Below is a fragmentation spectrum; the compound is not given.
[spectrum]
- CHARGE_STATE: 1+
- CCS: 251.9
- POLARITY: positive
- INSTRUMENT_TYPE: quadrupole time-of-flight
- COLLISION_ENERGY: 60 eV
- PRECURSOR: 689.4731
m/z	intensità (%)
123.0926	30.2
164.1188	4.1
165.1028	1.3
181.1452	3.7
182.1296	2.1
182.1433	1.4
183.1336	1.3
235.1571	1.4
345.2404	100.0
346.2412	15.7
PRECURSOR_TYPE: [2M+H]+
If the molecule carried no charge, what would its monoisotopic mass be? 344.2325
Parent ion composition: C36H57N12O2+
Peak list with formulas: 345.2404 C18H29N6O+, 164.1188 C9H14N3+, 123.0926 C7H11N2+
Assignment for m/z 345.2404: C18H29N6O+
What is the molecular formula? C18H28N6O
How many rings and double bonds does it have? 8
SMILES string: Cc1nn(C)c(C)c1CCC(=O)NC1CCc2nnc(C(C)C)n2C1
